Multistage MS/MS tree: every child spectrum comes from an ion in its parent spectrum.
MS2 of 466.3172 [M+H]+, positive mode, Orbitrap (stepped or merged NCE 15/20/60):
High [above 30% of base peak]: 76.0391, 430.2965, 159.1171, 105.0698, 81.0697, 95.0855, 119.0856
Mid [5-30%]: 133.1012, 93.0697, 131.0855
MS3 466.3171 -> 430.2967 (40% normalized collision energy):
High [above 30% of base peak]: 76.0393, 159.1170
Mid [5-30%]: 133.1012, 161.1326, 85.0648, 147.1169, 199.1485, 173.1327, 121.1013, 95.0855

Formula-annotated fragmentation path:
C26H44NO6+ -(H4O2)-> C26H40NO4+
What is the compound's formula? C26H43NO6. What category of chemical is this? Lipids and lipid-like molecules > Steroids and steroid derivatives. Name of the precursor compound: Gly-beta-MCA. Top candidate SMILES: CC(CCC(=O)NCC(=O)O)C1CCC2C3C(O)C(O)C4CC(O)CCC4(C)C3CCC12C.
